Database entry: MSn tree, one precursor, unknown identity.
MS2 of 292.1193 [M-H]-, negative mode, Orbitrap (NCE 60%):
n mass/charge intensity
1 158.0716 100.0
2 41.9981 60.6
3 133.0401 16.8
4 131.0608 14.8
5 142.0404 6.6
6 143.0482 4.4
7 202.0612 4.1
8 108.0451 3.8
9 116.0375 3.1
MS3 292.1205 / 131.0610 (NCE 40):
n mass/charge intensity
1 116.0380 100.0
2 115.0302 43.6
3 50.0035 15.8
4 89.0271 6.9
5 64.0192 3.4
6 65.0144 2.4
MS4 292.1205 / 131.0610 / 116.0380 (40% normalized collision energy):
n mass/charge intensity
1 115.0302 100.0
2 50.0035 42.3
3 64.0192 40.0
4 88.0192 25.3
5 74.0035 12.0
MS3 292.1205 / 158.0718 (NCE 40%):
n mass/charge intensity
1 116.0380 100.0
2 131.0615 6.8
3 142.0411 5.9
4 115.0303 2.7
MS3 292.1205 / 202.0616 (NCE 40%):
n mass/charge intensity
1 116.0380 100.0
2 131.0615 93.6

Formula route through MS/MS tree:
C16H14N5O-, minus C7H6N2O gives C9H8N3-
Question: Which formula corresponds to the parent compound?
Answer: C16H15N5O
Question: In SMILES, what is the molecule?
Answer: c1(-c2cncc(C(=O)Nc3ccnc(C)c3)c2)cnn(C)c1
